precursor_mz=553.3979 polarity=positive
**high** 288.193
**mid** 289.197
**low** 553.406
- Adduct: [2M+Na]+
- Write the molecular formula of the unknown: C16H27NO2
- Instrument: Bruker timsTOF Pro 2
- Collision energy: 20 eV
- CCS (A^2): 248.4
